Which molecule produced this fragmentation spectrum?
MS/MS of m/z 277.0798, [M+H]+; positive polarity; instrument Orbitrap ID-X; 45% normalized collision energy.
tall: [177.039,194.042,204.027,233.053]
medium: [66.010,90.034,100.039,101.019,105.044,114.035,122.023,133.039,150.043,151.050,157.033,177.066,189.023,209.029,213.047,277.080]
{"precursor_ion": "C11H12F3N2O3+", "formula": "C11H11F3N2O3", "smiles": "O=C(c1ccnc(OCC(F)(F)F)c1)N1CC(O)C1"}
